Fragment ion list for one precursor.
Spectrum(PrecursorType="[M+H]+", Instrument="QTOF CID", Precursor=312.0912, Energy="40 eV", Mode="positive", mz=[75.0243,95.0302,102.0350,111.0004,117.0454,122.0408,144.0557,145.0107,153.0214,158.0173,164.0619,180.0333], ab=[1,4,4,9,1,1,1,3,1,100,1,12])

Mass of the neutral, [M+H]+ basis: 312.0912 - 1.0073 = 311.0839 Da
Formula: C14H15ClFN3O2, +0.8 ppm, RDBE 8 (one of 51 candidates at 10 ppm).
My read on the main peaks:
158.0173 C7H6ClFN+, loss of C7H10N2O2
95.0302 C6H4F+, loss of C8H12ClN3O2
Here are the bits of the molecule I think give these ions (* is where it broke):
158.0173 *CNc1c(F)cccc1Cl
95.0302 *c1cccc(F)c1*
Solution: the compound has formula C14H15ClFN3O2 and SMILES n1oc(C2CCOCC2)nc1CNc1c(F)cccc1Cl.
